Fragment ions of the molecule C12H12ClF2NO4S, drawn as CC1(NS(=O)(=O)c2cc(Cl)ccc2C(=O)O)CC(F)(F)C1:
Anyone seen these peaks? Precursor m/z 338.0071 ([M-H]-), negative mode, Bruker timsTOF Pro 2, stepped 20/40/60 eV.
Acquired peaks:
274.0117:1.000;254.0054:0.503;174.9630:0.174;
294.0184:0.165;149.0162:0.159;150.0120:0.093;
338.0079:0.065;111.0004:0.054;189.9735:0.045;
125.0160:0.041
